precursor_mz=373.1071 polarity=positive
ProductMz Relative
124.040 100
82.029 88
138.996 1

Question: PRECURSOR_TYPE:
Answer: [M+H]+
Question: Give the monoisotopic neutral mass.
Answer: 372.0989
Question: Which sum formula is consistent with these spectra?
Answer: C18H17ClN4O3
Question: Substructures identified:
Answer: amide, benzene ring, aryl chloride
Question: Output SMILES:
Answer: Cc1noc(C)c1C(=O)N(Cc1nnc(-c2ccc(Cl)cc2)o1)C1CC1
Question: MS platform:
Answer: Bruker timsTOF Pro 2
Question: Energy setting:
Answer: 40 eV
Question: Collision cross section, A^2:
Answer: 190.0
